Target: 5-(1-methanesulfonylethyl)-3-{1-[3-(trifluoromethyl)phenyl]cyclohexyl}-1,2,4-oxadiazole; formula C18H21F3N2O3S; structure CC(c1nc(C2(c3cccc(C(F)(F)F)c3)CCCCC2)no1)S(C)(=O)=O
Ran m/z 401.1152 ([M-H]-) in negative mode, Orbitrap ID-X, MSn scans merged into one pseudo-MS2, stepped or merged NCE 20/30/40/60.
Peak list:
strong (>30%): 63.9619 78.9853 401.1152
medium (5-30%): 41.0143 41.9981 95.0250 158.9863
